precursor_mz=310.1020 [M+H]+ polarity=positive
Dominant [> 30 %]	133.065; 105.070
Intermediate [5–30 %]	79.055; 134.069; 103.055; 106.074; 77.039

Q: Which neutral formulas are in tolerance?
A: C8H16ClN7O4 (-1.6 ppm), C16H20ClNOS (-2.2 ppm), C17H15N3OS (+3.7 ppm), C11H17F2N3O3S (-3.7 ppm), C6H15ClF3N7O2 (+6.3 ppm); 48 CHNOPSFCl formulas within 10 ppm
Q: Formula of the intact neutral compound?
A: C17H15N3OS
Q: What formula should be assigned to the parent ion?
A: C17H16N3OS+
Q: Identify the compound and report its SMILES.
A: Cc1ccc(C)c(C(=O)Nc2nc(-c3ccccc3)ns2)c1
Q: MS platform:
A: Bruker timsTOF Pro 2
Q: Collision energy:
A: 40 eV
Q: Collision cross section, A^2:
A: 175.4
